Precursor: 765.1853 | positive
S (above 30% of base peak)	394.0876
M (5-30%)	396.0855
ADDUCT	[2M+Na]+
FORMULA	C15H21N3O4S2
INSTRUMENT	Bruker timsTOF Pro 2
COLLISION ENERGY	60 eV
CCS	266.9
